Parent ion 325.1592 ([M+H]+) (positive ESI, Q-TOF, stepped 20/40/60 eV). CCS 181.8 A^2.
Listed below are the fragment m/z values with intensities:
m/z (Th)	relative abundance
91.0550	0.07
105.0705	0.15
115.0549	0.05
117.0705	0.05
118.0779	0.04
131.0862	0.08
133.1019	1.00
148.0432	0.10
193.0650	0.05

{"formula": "C16H24N2O3S", "smiles": "Cc1cc(C)cc(C(C)NC(=O)CN2CCS(=O)(=O)CC2)c1"}
